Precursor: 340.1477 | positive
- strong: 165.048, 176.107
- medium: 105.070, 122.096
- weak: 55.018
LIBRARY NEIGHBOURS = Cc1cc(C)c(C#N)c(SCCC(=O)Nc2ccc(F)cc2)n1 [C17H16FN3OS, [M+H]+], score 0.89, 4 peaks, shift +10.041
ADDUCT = [M+H]+
CANDIDATE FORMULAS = C19H21N3OS (-0.3 ppm), C10H21N5O8 (+4.2 ppm), C20H22NO2P (+4.7 ppm); 23 CHNOPSFCl formulas within 5 ppm
FORMULA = C19H21N3OS
SMILES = Cc1cc(C)c(C#N)c(SCCC(=O)NCCc2ccccc2)n1
INSTRUMENT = Orbitrap ID-X
COLLISION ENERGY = NCE 30
